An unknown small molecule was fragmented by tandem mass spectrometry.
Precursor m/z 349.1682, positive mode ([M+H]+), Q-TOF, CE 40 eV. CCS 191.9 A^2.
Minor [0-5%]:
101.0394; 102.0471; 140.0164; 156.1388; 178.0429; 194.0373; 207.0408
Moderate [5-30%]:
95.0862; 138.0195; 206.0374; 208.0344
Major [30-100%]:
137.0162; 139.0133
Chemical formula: C19H25ClN2O2. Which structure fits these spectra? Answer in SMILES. Cc1nc(CN(C)C2(CO)CCC(C)C2)oc1-c1ccc(Cl)cc1.
